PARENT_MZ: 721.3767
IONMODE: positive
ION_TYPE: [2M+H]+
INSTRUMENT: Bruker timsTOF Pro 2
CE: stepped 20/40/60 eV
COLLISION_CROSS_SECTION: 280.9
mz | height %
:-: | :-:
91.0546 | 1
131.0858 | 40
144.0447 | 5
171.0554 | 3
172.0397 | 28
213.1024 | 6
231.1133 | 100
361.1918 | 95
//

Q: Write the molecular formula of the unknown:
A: C23H24N2O2
Q: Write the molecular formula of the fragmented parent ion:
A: C46H49N4O4+
Q: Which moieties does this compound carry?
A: amide; benzene ring; pyridine
Q: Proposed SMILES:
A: C(CC)N(C(=O)c1cc2ccccc2c(=O)[nH]1)C1CCc2ccccc2C1
